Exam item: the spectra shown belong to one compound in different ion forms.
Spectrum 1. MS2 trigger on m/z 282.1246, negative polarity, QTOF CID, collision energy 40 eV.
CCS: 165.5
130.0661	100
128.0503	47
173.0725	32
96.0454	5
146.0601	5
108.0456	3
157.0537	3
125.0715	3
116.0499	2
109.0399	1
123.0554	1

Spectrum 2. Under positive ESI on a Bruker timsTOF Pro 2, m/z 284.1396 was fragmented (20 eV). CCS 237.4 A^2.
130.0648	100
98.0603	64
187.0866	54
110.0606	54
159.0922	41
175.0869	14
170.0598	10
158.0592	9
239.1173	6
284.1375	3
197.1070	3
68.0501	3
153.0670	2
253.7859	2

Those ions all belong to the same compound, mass 283.1319 from 282.1246 as [M-H]-; 283.1323 from 284.1396 as [M+H]+.
1. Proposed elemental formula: C16H17N3O2
2. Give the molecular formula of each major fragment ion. from the [M-H]- precursor, 173.0725 C10H9N2O-; 130.0661 C9H8N-; 128.0503 C9H6N-; 108.0456 C6H6NO-; 96.0454 C5H6NO-
3. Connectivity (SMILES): [nH]1cc(CC(=O)NCc2c(C)noc2C)c2ccccc12
